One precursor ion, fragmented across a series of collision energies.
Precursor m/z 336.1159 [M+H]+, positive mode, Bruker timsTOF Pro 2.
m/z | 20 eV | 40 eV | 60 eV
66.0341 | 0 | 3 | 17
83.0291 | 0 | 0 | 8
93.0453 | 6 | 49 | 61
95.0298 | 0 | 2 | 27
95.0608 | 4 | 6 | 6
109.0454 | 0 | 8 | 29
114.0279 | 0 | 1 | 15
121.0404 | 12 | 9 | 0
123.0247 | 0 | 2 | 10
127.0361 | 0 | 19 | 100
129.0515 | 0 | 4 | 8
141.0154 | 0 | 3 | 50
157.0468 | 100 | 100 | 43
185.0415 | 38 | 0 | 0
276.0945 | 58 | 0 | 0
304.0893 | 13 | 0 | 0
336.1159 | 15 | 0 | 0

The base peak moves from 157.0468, C8H7F2O+, at the lowest energy to 127.0361, C7H5F2+, at the highest.
1. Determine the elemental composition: C16H15F2N3O3
2. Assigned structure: COC(=O)C(c1cc(F)ccc1F)N(C)C(=O)c1cnc(C)cn1
